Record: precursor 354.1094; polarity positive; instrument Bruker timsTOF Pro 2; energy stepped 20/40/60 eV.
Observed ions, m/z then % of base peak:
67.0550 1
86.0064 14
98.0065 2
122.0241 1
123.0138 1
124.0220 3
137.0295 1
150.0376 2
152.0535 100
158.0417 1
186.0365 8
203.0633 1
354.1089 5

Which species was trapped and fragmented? [M+H]+
Mass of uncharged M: 353.1010
Loss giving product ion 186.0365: C8H12N2S
State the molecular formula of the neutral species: C16H17F2N3O2S
What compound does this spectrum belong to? 6-(2,2-difluoroethoxy)-N-[1-(1,3-thiazol-2-yl)cyclopentyl]pyridine-3-carboxamide
Structural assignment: O=C(NC1(c2nccs2)CCCC1)c1ccc(OCC(F)F)nc1
